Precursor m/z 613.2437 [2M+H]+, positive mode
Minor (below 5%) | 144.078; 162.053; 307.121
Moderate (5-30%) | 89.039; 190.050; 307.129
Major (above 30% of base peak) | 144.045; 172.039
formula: C16H16F2N2O2
fragments: 172.039 C10H6NO2+, 144.045 C9H6NO+
name: 3-(5,5-difluoro-2-methylpiperidine-1-carbonyl)-1,2-dihydroisoquinolin-1-one
smiles: O=c1[nH]c(C(=O)N2CC(F)(F)CCC2C)cc2ccccc12
instrument: Bruker timsTOF Pro 2
collision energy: 60 eV
ccs: 243.4
